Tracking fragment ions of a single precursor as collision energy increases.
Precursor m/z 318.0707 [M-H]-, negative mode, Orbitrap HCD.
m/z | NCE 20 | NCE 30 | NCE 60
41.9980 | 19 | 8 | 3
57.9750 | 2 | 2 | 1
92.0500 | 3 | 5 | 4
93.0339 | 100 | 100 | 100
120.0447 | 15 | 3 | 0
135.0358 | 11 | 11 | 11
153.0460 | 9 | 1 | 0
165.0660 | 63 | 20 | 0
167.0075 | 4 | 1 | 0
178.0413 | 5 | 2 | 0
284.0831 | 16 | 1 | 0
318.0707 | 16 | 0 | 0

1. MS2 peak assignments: 165.0660 C8H9N2O2-, 120.0447 C7H6NO-, 93.0339 C6H5O-, 41.9980 CNO-
2. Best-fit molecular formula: C15H14FN3O2S
3. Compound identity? N-(4-fluorophenyl)-2-(phenoxyacetyl)hydrazinecarbothioamide
4. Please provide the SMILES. O=C(COc1ccccc1)NNC(=S)Nc1ccc(F)cc1
